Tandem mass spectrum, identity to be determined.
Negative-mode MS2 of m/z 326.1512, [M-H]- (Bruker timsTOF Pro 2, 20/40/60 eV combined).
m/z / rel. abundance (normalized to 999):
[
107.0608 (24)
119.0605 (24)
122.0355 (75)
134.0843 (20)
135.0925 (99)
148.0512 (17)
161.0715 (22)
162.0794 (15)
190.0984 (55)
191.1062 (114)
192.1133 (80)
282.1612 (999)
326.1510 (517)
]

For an [M-H]- ion, the uncharged species has mass 326.1512 + 1.0073 = 327.1585 Da.
Candidate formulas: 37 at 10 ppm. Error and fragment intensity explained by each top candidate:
C18H21N3O3 +0.6 ppm, 100%
C15H22FN3O4 -2.9 ppm, 100%
C12H22N7O2P +3.7 ppm, 100%
C11H18FN9O2 +5.3 ppm, 100%
Result: C18H21N3O3 (+0.6 ppm, RDBE 10). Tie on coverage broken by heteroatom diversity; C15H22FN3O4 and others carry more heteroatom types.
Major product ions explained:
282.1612 C17H20N3O-, loss of carbon dioxide (CO2)
192.1133 C10H14N3O-, loss of C8H6O2
190.0984 C10H12N3O-, loss of C8H8O2
135.0925 C8H11N2-, loss of C10H9NO3
Annotated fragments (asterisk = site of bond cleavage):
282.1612 *c1ccc(CN(C)C(=O)c2cnc(C)nc2C(C)C)cc1
192.1133 *N(C)C(=O)c1cnc(C)nc1C(C)C
190.0984 *N(C)C(=O)c1cnc(C)nc1C(C)C
135.0925 *c1cnc(C)nc1C(C)C
So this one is 4-({N-methyl-1-[2-methyl-4-(propan-2-yl)pyrimidin-5-yl]formamido}methyl)benzoic acid, C18H21N3O3, with SMILES Cc1ncc(C(=O)N(C)Cc2ccc(C(=O)O)cc2)c(C(C)C)n1.
